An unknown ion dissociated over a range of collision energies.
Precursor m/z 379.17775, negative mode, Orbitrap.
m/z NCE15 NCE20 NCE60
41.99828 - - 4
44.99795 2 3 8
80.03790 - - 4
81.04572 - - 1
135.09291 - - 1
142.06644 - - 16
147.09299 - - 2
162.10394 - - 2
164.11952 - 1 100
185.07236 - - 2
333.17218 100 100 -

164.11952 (C9H14N3-) becomes the base peak at high energy, while 333.17218 (C20H21N4O-) holds that role at low energy.
ADDUCT	[M+HCOO]-
FRAGMENTS	333.17218 C20H21N4O-, 164.11952 C9H14N3-, 142.06644 C10H8N-
FORMULA	C20H22N4O
SMILES	O=C(c1ccc(-c2ccccc2)[nH]1)N1CCC(Cc2ncc[nH]2)CC1
